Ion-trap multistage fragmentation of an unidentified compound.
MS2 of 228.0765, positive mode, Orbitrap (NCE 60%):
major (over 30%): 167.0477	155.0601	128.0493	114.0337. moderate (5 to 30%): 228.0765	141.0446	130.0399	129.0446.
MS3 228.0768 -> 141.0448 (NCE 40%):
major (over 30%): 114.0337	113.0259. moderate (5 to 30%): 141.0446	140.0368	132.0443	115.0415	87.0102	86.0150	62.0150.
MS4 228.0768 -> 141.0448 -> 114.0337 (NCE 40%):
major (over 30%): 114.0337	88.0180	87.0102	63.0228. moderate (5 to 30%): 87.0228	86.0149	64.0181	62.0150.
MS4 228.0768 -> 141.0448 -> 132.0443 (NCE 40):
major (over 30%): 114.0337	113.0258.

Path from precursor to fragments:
C12H10N3O2+ -(C3H5NO2)-> C9H5N2+ -(CHN)-> C8H4N+
Adduct	[M+H]+
Formula	C12H9N3O2
Smiles	Cc1cc(C(=O)O)nn1-c1cccc(C#N)c1
